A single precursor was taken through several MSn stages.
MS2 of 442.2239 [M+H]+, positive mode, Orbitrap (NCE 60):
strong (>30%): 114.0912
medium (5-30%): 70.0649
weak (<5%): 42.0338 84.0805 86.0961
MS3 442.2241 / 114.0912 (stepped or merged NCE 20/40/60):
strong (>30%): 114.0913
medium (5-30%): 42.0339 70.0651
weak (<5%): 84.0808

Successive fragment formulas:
C26H28N5O2+, minus C20H16N4O gives C6H12NO+
Formula	C26H27N5O2
Smiles	c1ccc(-c2nn3c(c2-c2ccnc4cc(OCCN5CCOCC5)ccc24)CCC3)nc1
